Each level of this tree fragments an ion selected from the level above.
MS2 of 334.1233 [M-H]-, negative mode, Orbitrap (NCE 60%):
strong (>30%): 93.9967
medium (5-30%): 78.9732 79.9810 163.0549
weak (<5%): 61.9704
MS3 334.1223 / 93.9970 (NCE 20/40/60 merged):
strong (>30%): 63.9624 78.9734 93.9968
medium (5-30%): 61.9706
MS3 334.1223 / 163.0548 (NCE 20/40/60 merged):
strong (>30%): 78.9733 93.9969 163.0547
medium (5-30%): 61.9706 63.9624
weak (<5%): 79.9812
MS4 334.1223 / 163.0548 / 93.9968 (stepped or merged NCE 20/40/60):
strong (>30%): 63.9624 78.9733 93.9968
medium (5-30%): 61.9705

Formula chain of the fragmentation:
C16H20N3O3S-, minus C15H16N2O gives CH4NO2S-
C16H20N3O3S-, minus C11H9NO gives C5H11N2O2S-, minus C4H7N gives CH4NO2S-
1. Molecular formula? C16H21N3O3S
2. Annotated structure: N1(C(=O)NC2C3Cc4ccccc4C32)CCCC1CS(N)(=O)=O
